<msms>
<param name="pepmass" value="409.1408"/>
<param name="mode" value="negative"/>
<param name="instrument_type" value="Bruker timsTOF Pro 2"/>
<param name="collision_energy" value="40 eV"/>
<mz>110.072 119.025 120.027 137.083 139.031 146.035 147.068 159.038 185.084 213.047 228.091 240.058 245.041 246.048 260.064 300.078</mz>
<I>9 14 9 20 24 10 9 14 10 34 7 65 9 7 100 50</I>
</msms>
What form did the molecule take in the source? [M-H]-
Empirical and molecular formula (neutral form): C18H18F4N6O
Any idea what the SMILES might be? CCc1nc(CN2CCC(c3nc(-c4cccc(F)c4)no3)(C(F)(F)F)C2)n[nH]1
